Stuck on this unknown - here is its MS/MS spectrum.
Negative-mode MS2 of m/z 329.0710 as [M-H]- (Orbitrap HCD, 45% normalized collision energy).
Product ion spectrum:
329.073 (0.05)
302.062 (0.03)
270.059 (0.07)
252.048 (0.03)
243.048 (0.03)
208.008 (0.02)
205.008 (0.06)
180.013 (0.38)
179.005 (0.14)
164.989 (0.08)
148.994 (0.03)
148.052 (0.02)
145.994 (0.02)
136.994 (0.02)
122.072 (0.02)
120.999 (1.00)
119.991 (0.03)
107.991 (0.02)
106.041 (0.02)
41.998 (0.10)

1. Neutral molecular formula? C15H14N4O3S
2. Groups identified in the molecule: ester; amide; methoxy; thiophene; pyrazole
3. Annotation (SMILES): O(C)C(=O)c1cc2[nH]c(C(=O)N3Cc4cnn(C)c4C3)cc2s1
